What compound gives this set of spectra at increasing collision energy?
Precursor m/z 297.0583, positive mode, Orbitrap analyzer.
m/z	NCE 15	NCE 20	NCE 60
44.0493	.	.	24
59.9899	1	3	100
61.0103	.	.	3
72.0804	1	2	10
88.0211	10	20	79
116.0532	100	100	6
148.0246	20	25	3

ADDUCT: [M+H]+
FRAGMENTS: 148.0246 C5H10NS2+; 116.0532 C5H10NS+; 88.0211 C3H6NS+; 72.0804 C4H10N+; 44.0493 C2H6N+
FORMULA: C10H20N2S4
SMILES: CCN(CC)C(=S)SSC(=S)N(CC)CC
NAME: disulfiram
